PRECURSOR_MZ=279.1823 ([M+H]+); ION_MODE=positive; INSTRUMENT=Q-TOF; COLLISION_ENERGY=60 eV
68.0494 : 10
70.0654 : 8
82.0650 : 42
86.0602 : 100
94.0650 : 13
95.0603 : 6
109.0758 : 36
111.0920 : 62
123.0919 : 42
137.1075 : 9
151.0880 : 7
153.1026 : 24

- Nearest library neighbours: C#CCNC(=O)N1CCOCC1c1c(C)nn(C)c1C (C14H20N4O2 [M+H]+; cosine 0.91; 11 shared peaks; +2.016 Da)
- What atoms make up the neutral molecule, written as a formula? C14H22N4O2
- Seeing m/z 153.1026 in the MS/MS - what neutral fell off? C6H10N2O
- functional_groups: urea; morpholine; pyrazole
- Which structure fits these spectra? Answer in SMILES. O1CCN(C(=O)NC2CC2)C(c2c(C)nn(C)c2C)C1
